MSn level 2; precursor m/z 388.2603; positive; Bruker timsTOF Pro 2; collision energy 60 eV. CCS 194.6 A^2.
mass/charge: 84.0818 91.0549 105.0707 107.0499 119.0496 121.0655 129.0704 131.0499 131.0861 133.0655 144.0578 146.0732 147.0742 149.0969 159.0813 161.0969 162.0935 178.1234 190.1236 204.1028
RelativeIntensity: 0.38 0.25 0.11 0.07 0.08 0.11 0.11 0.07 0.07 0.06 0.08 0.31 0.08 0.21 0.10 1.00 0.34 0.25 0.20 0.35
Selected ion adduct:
[M+H]+
Top-ranked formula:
C22H33N3O3
In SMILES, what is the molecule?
COc1cccc2c1CCN(C(=O)C1CCCN(C(=O)NCC(C)C)C1)CC2
